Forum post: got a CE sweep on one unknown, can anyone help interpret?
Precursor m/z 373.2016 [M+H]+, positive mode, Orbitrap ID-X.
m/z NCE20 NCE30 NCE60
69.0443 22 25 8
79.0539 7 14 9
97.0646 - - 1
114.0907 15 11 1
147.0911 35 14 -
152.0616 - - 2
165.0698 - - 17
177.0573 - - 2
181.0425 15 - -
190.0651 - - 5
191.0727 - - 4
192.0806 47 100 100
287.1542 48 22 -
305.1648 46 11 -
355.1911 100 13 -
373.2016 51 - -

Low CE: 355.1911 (C23H23N4+) most intense. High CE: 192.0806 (C14H10N+) most intense.
Which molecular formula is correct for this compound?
C23H24N4O
Annotated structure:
c1(-c2ccc(CNC3CC(Cn4cccn4)CC3O)cc2)ccccc1C#N
